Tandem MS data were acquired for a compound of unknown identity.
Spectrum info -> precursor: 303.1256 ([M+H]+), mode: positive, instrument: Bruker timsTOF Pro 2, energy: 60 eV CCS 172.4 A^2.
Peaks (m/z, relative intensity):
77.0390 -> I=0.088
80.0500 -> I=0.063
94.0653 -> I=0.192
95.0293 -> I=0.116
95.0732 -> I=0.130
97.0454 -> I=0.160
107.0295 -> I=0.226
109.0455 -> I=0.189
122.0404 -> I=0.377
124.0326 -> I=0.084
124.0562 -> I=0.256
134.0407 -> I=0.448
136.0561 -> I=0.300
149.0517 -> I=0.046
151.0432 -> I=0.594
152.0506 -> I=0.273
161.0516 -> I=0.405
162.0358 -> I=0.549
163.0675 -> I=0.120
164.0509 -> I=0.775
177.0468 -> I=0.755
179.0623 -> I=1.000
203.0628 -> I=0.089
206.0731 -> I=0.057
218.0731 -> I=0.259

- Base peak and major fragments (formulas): 179.0623 C9H8FN2O+; 177.0468 C9H6FN2O+; 162.0358 C9H5FNO+; 161.0516 C9H6FN2+; 109.0455 C7H6F+
- Diagnostic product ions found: 109.0455 = fluorobenzyl; 77.0390 = phenyl
- Deduce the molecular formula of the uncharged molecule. C15H15FN4O2
- Annotated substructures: benzene ring, pyrimidine, aryl fluoride
- Which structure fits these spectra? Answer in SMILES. Cc1cc2c(=O)n(Cc3noc(C(C)C)n3)cnc2cc1F
